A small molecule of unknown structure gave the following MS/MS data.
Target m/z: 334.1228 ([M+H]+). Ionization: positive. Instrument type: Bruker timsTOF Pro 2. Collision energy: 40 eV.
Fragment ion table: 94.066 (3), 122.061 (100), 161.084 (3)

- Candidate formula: C16H19N3O3S
- Which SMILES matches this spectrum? C#CCOc1ccc(N(C)S(=O)(=O)c2cn(C(C)C)cn2)cc1
